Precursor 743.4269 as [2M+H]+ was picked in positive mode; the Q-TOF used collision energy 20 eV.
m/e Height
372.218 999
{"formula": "C22H29NO4"}
